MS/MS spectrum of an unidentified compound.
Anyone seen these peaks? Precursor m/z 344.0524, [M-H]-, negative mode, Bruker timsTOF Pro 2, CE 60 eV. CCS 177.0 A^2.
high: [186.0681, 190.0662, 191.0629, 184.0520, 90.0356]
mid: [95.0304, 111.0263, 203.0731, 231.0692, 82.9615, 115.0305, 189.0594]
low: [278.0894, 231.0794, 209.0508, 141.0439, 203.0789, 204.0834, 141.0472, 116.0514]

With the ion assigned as [M-H]-, the free molecule has mass 344.0524 + 1.0073 = 345.0597.
Mass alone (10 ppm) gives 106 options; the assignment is C16H12FN3O3S, error +3.9 ppm, RDBE 12.
Given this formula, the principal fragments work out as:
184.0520 C10H6N3O-, loss of C6H5FO2S
141.0439 C9H5N2-, loss of C7H6FNO3S
95.0304 C6H4F-, loss of C10H7N3O3S
The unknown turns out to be 2-fluoro-N-[3-(6-oxo-1,6-dihydropyridazin-3-yl)phenyl]benzene-1-sulfonamide; its formula is C16H12FN3O3S and its SMILES is O=c1ccc(-c2cccc(NS(=O)(=O)c3ccccc3F)c2)n[nH]1.
